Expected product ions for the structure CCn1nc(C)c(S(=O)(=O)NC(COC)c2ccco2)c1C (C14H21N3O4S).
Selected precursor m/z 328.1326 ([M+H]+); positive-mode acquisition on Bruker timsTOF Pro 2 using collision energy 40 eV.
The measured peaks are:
M/Z | 204.081 | 187.054 | 125.108 | 97.076 | 96.069 | 159.023 | 176.049 | 109.076 | 139.087 | 95.061 | 95.050 | 124.100 | 171.059 | 141.012 | 97.065 | 123.092 | 70.066
Abundance | 1.000 | 0.717 | 0.682 | 0.488 | 0.416 | 0.370 | 0.369 | 0.194 | 0.187 | 0.172 | 0.170 | 0.136 | 0.089 | 0.083 | 0.076 | 0.065 | 0.060
annotation | C7H14N3O2S+ | C7H11N2O2S+ | C7H13N2+ | C5H9N2+ | C5H8N2+ | C5H7N2O2S+ | - | C6H9N2+ | - | C5H7N2+ | C6H7O+ | C7H12N2+ | C7H11N2OS+ | C5H5N2OS+ | C6H9O+ | C7H11N2+ | C4H8N+
